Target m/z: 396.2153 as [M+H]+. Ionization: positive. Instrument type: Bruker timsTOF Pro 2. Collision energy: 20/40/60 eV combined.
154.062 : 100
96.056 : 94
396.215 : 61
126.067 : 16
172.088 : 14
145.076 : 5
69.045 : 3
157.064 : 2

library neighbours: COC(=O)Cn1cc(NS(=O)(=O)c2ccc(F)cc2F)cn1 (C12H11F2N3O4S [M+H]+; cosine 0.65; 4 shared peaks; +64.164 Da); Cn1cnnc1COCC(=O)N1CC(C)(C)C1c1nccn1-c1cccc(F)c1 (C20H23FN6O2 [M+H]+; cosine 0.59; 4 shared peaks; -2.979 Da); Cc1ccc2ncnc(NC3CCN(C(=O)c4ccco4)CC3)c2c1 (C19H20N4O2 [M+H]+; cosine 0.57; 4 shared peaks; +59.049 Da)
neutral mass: 395.2070
formula: C20H25N7O2
fragments: 154.062 C6H8N3O2+, 126.067 C5H8N3O+, 96.056 C4H6N3+
smiles: Cn1cnnc1COCC(=O)N1Cc2cnn(-c3ccccn3)c2CC(C)(C)C1
